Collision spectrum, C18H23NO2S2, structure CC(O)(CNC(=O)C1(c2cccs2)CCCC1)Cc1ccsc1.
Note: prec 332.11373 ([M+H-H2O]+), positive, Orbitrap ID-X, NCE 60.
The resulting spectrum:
mz|Relative intensity
58.99470|96
67.05389|305
85.01041|27
93.06964|26
97.01035|719
103.05394|101
104.06167|29
135.02602|53
137.04185|559
138.01732|36
151.05756|999
